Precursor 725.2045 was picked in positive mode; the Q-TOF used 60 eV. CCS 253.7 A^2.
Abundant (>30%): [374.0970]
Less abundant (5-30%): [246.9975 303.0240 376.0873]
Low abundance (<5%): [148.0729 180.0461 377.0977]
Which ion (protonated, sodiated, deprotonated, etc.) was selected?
[2M+Na]+
exact_mass_neutral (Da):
351.1075
Formula, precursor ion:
C32H42N6NaO4S4+
Major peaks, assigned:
374.0970 C16H21N3NaO2S2+; 246.9975 C9H8N2NaOS2+
Fragment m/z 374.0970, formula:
C16H21N3NaO2S2+
Elemental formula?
C16H21N3O2S2
Rings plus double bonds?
8
Notes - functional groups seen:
amide, thioether, pyrrolidine, thiophene, pyrimidine
SMILES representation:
Cc1sc2nc(CSC(C)C(=O)N3CCCC3)[nH]c(=O)c2c1C
